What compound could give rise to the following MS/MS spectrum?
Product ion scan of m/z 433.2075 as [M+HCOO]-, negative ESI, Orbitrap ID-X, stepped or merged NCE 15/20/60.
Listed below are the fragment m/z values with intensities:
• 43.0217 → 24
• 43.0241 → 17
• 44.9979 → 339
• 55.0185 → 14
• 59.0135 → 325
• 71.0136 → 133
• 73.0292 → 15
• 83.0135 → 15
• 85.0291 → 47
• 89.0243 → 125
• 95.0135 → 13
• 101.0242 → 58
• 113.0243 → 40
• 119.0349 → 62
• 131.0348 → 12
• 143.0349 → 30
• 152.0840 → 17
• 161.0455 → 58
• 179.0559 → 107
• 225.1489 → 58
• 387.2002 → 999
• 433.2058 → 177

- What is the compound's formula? C19H32O8
- What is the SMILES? CC1=CC(=O)CC(C)(C)C1(O)CCC(C)OC1OC(CO)C(O)C(O)C1O
- Identified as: icariside B5
